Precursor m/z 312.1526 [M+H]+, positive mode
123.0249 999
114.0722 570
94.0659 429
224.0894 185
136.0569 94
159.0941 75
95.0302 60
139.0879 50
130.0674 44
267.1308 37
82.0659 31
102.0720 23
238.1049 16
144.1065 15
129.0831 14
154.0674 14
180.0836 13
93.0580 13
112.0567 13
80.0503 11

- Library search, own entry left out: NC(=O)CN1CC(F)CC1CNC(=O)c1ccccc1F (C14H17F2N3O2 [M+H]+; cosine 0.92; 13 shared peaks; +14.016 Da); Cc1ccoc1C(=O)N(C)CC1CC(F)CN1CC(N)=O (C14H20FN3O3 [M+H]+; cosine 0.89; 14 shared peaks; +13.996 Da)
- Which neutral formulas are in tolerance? C12H20F3N3O3 (-1.1 ppm), C10H25N5O2S2 (+1.1 ppm), C15H19F2N3O2 (+2.5 ppm), C9H22ClN7O3 (-6.2 ppm), C11H26N3O3PS (+6.7 ppm); 27 CHNOPSFCl formulas within 10 ppm
- Which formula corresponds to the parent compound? C15H19F2N3O2
- Top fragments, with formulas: 224.0894 C12H12F2NO+; 159.0941 C7H12FN2O+; 114.0722 C6H9FN+
- Detected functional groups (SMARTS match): amide, tertiary amine, benzene ring, pyrrolidine, aryl fluoride
- SMILES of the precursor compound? C(C(N)=O)N1CC(F)CC1CN(C)C(=O)c1ccccc1F
- Instrument: Bruker timsTOF Pro 2
- Which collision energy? 40 eV
- Collision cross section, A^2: 166.1
